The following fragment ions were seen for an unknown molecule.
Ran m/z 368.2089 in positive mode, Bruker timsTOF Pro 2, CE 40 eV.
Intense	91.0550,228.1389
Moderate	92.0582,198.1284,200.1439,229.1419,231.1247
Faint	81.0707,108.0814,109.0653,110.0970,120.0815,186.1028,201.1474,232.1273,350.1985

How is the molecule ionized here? [M+H]+
From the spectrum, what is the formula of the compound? C20H25N5O2
Putative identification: (3aS,6aS)-2-benzyl-N-[1-(carbamoylmethyl)-1H-pyrazol-4-yl]-octahydrocyclopenta[c]pyrrole-3a-carboxamide
Write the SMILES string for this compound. NC(=O)Cn1cc(NC(=O)C23CCCC2CN(Cc2ccccc2)C3)cn1
